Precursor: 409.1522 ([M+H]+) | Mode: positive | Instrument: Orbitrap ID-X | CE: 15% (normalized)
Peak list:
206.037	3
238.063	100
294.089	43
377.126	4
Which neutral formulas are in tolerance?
C20H25ClN2O5 (-0.7 ppm), C18H21FN4O6 (+1.0 ppm), C21H21ClN6O (-4.0 ppm); 85 CHNOPSFCl formulas within 5 ppm
Which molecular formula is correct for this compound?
C20H25ClN2O5
Note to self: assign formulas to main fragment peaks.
377.126 C19H22ClN2O4+; 294.089 C15H17ClNO3+; 238.063 C12H13ClNO2+
Degree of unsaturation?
9
Chemotaxonomic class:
Pyridines and derivatives / Hydropyridines
Proposed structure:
C1(C)=C(C(=O)OC)C(c2ccccc2Cl)C(C(=O)OCC)=C(COCCN)N1
Proposed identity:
Levamlodipine
